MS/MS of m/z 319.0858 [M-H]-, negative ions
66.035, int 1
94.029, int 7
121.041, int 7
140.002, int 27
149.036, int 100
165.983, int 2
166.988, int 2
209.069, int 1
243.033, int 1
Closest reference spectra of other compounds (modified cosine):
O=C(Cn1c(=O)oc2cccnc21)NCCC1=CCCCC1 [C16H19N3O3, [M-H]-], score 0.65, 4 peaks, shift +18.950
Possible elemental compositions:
C16H17ClN2O3 (+1.0 ppm), C12H10F2N8O (-4.6 ppm), C7H22ClN6O2PS (-6.4 ppm), C14H14ClFN6 (-6.8 ppm), C9H16N6O5S (+8.7 ppm); 76 CHNOPSFCl formulas within 10 ppm
From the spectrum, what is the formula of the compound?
C16H17ClN2O3
What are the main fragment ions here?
149.036 C7H5N2O2-, 140.002 C7H5ClO-, 121.041 C6H5N2O-, 94.029 C5H4NO-
Output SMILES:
c1(NC(=O)Cc2cccc(Cl)c2OCC)c[nH]c(=O)c(C)c1
MS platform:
Bruker timsTOF Pro 2
Collision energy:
60 eV
CCS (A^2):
177.4
